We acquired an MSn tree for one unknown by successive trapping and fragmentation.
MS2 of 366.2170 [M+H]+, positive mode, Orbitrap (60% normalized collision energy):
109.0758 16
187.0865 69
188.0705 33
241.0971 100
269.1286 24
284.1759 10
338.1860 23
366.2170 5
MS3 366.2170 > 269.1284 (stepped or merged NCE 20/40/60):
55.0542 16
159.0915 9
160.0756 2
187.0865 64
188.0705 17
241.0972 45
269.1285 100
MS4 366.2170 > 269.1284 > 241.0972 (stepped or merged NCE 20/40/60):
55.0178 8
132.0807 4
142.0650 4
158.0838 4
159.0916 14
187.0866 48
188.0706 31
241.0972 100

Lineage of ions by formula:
C22H28N3O2+ -(C6H11N)-> C16H17N2O2+ -(C2H4)-> C14H13N2O2+
Q: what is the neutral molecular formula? C22H27N3O2. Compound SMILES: N(C(=O)C1CCC1)c1cc(C(=O)N2CCCCCC2)c2ccc(C)nc2c1. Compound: N-[5-(AZEPANE-1-CARBONYL)-2-METHYLQUINOLIN-7-YL]CYCLOBUTANECARBOXAMIDE.
